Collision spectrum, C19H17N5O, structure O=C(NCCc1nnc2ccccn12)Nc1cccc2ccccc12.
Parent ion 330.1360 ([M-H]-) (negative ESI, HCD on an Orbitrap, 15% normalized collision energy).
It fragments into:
142.0655 / 100 <C10H8N->; 187.0617 / 17 <C9H7N4O->; 284.0956 / 7; 330.1356 / 6 <C19H16N5O->; 41.9980 / 6 <CNO->
